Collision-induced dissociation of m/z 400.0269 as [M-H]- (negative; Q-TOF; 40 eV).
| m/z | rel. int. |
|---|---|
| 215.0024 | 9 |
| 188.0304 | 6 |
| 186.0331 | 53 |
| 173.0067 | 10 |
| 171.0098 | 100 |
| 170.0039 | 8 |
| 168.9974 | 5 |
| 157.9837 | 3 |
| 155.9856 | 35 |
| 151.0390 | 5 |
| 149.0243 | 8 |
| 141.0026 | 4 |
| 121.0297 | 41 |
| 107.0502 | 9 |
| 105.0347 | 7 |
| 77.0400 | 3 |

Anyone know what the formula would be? C16H16ClNO7S
What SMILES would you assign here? COc1cc(OC)c(NS(=O)(=O)c2cc(C(=O)O)ccc2OC)cc1Cl
Library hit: 3-[(5-chloro-2,4-dimethoxyphenyl)sulfamoyl]-4-methoxybenzoic acid
